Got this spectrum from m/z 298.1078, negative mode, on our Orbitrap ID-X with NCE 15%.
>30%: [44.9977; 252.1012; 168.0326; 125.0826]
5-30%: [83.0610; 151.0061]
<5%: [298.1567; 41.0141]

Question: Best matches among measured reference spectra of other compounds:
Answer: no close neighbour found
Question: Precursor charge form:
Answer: [M+HCOO]-
Question: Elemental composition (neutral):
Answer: C11H16ClN5
Question: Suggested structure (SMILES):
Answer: CC(C)N=C(N)N=C(N)Nc1ccc(Cl)cc1
Question: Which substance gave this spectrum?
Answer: chlorguanide
